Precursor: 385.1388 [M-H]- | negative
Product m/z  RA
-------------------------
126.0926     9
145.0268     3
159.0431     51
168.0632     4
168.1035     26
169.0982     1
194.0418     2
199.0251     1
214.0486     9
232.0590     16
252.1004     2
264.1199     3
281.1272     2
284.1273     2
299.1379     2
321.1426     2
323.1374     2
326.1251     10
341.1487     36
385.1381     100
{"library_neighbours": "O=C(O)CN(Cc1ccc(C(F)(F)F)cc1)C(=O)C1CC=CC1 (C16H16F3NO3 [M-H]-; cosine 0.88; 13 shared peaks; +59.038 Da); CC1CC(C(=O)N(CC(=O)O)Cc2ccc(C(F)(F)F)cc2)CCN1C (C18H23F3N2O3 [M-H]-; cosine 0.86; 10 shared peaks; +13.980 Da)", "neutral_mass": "386.1453", "formula": "C18H21F3N2O4", "groups": "carboxylic acid; amide; benzene ring; piperidine; trifluoromethyl", "smiles": "CC(=O)N1CCC(C(=O)N(CC(=O)O)Cc2ccc(C(F)(F)F)cc2)CC1", "name": "2-[1-(1-acetylpiperidin-4-yl)-N-{[4-(trifluoromethyl)phenyl]methyl}formamido]acetic acid", "instrument": "Bruker timsTOF Pro 2", "collision_energy": "20/40/60 eV combined", "ccs": "194.6"}
